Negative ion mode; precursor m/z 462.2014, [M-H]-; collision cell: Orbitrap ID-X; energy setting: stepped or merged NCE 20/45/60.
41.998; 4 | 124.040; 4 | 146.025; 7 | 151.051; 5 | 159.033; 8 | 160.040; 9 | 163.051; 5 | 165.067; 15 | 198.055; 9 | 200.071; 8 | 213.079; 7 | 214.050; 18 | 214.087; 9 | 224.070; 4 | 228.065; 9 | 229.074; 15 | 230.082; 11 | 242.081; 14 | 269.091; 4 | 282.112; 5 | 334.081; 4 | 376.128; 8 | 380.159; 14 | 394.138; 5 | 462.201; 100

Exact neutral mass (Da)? 463.2107. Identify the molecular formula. C26H29N3O5. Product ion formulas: 380.159 C21H22N3O4-; 242.081 C14H12NO3-; 229.074 C13H11NO3-; 214.050 C12H8NO3-; 165.067 C8H9N2O2-. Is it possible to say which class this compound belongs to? Organoheterocyclic compounds > Benzopyrans > 1-benzopyrans. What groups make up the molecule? lactam; alcohol; benzene ring; piperazine; pyrrolidine. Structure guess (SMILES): CC1(C)C=Cc2c(ccc3c2[N+]([O-])=C2C3(O)CC34NC(=O)C5(CCCN5C3=O)CC4C2(C)C)O1. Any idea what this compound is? (-)-Notoamide U. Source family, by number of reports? Trichocomaceae.
